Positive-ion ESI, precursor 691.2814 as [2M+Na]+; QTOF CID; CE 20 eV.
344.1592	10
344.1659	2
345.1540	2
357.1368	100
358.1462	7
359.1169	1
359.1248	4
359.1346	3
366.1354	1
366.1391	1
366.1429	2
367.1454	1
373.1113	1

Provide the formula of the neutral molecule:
C16H22N4O2S
Formula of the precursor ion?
C32H44N8NaO4S2+
